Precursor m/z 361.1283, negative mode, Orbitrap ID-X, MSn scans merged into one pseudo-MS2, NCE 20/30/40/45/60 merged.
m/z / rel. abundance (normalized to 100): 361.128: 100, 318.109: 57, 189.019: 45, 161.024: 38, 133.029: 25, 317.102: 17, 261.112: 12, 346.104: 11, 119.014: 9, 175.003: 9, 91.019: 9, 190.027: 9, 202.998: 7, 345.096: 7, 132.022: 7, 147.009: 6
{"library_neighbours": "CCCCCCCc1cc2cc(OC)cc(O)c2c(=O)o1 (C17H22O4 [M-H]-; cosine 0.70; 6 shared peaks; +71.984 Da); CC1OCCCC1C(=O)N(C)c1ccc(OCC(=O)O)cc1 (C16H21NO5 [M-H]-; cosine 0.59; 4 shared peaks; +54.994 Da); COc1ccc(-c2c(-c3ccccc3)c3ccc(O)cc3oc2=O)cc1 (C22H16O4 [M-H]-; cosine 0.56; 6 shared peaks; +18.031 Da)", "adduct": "[M-H]-", "candidate_formulas": "C17H24F2O4S (-2.1 ppm), C19H22O7 (-2.7 ppm), C11H24ClFN4O6 (-3.5 ppm); 50 CHNOPSFCl formulas within 5 ppm", "formula": "C19H22O7", "groups": "ester, phenol, methoxy, benzene ring", "smiles": "CCCCCCOC(=O)c1cc(=O)c(O)c2c(O)c(O)c(OC)cc2c1", "name": "CU-CPT22"}
